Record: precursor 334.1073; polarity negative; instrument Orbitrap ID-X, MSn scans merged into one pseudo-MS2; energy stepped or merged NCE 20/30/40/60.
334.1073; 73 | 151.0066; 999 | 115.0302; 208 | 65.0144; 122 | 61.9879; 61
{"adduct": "[M-H]-", "formula": "C15H18ClN5O2", "smiles": "CC1(C)CC(NC(=O)c2ccc(-n3cnnn3)cc2Cl)CCO1"}
